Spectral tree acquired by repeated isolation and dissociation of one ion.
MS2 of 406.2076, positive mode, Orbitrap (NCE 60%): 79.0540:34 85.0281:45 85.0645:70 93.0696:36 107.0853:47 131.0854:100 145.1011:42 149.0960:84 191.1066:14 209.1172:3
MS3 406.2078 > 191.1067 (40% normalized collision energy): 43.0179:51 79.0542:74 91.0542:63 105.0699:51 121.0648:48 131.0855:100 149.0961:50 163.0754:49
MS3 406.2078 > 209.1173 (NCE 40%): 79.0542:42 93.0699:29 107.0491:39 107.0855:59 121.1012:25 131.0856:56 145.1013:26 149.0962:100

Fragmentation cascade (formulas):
C18H32NO9+ -(C6H17NO7)-> C12H15O2+
C18H32NO9+ -(C6H15NO6)-> C12H17O3+
ADDUCT: [M+NH4]+
FORMULA: C18H28O9
CLASS: Fatty Acyls / Fatty acyl glycosides
SMILES: O=C(O)CC1CCC(=O)C1CC=CCCOC1OC(CO)C(O)C(O)C1O
